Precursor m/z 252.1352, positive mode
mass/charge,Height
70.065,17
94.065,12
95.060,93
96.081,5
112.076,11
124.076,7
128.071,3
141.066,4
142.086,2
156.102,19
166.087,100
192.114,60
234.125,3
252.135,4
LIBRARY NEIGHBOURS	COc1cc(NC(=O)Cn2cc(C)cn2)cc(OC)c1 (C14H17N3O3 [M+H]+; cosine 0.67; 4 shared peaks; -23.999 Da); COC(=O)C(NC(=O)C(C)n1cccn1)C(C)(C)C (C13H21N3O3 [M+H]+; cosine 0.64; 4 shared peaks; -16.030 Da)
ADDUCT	[M+H]+
FORMULA	C12H17N3O3
RDBE	6
SMILES	CC(C(=O)N1CCCC1CC(=O)O)n1cccn1
INSTRUMENT	Orbitrap ID-X
COLLISION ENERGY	NCE 30%
